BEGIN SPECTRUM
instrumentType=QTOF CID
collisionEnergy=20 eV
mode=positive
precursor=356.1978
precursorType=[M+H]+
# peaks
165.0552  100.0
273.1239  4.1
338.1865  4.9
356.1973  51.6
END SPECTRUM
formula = C20H25N3O3
smiles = COc1ccc(C(=O)N2CCC(NCc3ccccn3)CC2)c(OC)c1
